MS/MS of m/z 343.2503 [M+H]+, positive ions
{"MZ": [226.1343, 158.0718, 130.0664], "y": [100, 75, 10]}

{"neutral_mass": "342.2420", "formula": "C20H30N4O", "fragments": "226.1343 C14H16N3+, 158.0718 C9H8N3+, 130.0664 C9H8N+", "smiles": "CC(C)C(CCO)NCc1cn(C2CCCC2)nc1-c1ccccn1", "instrument": "Bruker timsTOF Pro 2", "collision_energy": "40 eV", "ccs": "188.7"}
